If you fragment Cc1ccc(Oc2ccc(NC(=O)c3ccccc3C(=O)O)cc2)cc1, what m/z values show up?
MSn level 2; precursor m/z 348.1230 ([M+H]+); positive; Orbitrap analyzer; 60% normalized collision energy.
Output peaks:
* 65.0382/6 C5H5+
* 79.0538/12 C6H7+
* 93.0569/67 C6H7N+
* 95.0487/5 C6H7O+
* 107.0487/10 C7H7O+
* 108.0440/11 C6H6NO+
* 109.0518/4 C6H7NO+
* 121.0280/22 C7H5O2+
* 149.0230/100 C8H5O3+
* 179.0729/5 C13H9N+
* 200.1069/17 C13H14NO+
* 222.0551/7 C14H8NO2+
